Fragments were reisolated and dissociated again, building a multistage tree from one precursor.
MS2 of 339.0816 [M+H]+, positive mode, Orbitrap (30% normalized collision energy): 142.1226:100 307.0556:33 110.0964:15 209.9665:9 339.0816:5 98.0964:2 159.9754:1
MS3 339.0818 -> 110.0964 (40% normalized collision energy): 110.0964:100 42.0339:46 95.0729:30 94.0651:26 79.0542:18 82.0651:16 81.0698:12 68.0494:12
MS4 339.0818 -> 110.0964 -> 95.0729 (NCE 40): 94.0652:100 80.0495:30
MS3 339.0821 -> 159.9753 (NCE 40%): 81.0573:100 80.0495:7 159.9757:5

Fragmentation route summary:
C14H20BrN4O+ -(C7H8BrN3O)-> C7H12N+ -(CH3)-> C6H9N+
What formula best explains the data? C14H19BrN4O
What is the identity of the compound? 5-bromo-2-({[4-(methoxymethyl)piperidin-4-yl]methyl}amino)pyridine-3-carbonitrile
SMILES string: C(Nc1ncc(Br)cc1C#N)C1(COC)CCNCC1
